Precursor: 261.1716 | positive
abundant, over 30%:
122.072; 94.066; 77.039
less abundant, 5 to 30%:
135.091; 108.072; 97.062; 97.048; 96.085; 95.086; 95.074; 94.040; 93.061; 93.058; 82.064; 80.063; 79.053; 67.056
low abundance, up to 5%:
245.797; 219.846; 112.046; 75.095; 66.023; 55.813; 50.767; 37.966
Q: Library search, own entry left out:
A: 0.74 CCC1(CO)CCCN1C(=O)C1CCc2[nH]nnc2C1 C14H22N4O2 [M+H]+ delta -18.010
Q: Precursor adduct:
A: [M+H]+
Q: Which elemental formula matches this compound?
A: C14H20N4O
Q: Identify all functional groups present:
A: amide
Q: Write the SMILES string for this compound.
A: O=C(C1CCc2[nH]nnc2C1)N1CC(C2CCC2)C1
Q: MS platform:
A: Bruker timsTOF Pro 2
Q: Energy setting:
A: 60 eV
Q: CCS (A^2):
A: 168.7
